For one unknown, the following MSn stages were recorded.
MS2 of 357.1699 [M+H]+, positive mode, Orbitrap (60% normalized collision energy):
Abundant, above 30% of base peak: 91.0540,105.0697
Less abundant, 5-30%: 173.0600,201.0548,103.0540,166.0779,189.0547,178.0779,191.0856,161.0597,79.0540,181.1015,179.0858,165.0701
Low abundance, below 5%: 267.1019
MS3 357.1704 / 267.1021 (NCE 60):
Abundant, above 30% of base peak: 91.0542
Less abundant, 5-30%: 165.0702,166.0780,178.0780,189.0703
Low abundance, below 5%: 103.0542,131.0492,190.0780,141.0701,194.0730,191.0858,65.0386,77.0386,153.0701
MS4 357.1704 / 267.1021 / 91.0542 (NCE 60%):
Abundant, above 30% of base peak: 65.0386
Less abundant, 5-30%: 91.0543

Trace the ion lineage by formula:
C21H25O5+, minus C4H10O2 gives C17H15O3+, minus C10H8O3 gives C7H7+
- Deduce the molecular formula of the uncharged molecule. C21H24O5
- Name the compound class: Stilbenes
- What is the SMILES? COc1cc(CCc2ccccc2)c(C(=O)O)c2c1CC(C(C)(C)O)O2
